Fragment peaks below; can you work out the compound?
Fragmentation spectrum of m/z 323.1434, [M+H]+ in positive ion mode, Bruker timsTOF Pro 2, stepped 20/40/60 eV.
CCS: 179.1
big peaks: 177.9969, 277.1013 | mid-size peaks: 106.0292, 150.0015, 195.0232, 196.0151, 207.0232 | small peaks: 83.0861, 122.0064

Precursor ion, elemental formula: C16H23N2O3S+. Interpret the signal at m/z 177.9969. C8H4NO2S+. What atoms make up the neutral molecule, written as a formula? C16H22N2O3S. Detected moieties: amide; furan; thiazole. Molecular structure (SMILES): CCOC(CCNC(=O)c1csc(-c2ccoc2)n1)C(C)C.
